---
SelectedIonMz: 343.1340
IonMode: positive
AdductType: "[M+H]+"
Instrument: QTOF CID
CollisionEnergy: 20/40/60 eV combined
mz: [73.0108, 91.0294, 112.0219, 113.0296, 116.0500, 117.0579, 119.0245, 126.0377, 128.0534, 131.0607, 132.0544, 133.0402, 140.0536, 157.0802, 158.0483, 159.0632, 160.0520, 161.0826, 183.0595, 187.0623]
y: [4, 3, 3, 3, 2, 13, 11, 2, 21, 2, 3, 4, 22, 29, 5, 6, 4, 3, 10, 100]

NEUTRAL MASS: 342.1263
FRAGMENTS: 187.0623 C9H7N4O+; 183.0595 C8H11N2OS+; 161.0826 C8H9N4+; 157.0802 C7H13N2S+; 140.0536 C7H10NS+; 133.0402 C7H5N2O+; 128.0534 C6H10NS+; 119.0245 C6H3N2O+
FORMULA: C16H18N6OS
GROUPS: urea, pyridine, pyrazole, thiazole
NAME: 3-[2-(5-methyl-1,3-thiazol-2-yl)propyl]-1-[6-(1H-pyrazol-1-yl)pyridin-3-yl]urea
SMILES: C(NC(=O)Nc1ccc(-n2cccn2)nc1)C(C)c1ncc(C)s1
